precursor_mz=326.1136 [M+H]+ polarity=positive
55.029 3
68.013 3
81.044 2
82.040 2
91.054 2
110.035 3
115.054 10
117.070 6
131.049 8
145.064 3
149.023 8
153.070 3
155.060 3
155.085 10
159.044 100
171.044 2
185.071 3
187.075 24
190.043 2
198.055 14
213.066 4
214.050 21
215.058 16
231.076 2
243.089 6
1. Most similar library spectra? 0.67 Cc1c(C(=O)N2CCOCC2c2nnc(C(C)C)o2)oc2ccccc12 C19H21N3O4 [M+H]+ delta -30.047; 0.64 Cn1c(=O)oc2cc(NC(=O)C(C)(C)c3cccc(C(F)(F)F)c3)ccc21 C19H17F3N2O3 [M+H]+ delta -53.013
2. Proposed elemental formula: C17H15N3O4
3. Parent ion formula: C17H16N3O4+
4. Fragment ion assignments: 214.050 C12H8NO3+, 187.075 C12H11O2+, 159.044 C10H7O2+
5. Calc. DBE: 12
6. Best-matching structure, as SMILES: CCOC(=O)c1ccc(-c2ccc(C=NNC(=O)CC#N)o2)cc1
7. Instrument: Orbitrap ID-X
8. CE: NCE 60
